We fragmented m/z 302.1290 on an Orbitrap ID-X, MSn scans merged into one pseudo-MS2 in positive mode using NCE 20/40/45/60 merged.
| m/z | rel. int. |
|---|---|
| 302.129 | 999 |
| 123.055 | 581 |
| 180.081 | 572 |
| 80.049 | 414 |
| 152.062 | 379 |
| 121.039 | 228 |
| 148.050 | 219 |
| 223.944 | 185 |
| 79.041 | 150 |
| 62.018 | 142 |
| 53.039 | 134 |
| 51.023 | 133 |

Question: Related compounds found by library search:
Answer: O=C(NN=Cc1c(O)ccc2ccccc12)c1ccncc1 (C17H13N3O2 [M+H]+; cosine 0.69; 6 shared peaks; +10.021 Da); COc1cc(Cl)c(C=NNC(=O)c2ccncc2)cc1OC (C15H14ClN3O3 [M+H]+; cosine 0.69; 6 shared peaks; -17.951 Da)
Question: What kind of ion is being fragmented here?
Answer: [M+H]+
Question: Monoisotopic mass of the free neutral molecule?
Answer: 301.1215
Question: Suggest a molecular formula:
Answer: C19H15N3O
Question: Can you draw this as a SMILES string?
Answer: O=C(NN=Cc1ccc2c3c(cccc13)CC2)c1cccnc1
